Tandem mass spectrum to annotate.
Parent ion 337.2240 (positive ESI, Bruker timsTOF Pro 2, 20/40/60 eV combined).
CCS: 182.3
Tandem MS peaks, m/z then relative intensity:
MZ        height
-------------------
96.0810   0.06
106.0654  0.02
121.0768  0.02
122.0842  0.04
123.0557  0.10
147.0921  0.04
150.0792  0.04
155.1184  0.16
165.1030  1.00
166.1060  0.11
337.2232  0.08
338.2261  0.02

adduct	[M+H]+
formula	C17H28N4O3
smiles	CNC(=O)CC1(O)CCCN(C(=O)c2cn(C)nc2C(C)(C)C)C1
name	2-[1-(3-tert-butyl-1-methyl-1H-pyrazole-4-carbonyl)-3-hydroxypiperidin-3-yl]-N-methylacetamide
